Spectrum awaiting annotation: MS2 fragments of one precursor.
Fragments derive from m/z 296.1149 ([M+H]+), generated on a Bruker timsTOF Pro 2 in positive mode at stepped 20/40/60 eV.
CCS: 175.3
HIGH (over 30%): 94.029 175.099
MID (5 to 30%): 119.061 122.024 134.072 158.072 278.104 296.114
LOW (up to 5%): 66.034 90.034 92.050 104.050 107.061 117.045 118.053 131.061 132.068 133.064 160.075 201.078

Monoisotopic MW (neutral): 295.1069. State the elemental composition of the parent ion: C15H14N5O2+. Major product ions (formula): 278.104 C15H12N5O+, 175.099 C9H11N4+, 158.072 C9H8N3+, 122.024 C6H4NO2+, 94.029 C5H4NO+. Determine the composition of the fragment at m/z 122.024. C6H4NO2+. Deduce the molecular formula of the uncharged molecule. C15H13N5O2. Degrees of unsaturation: 12. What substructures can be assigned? amide, phenol, benzene ring, pyridine. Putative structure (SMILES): n1cn(C)nc1-c1cccc(NC(=O)c2ncccc2O)c1.
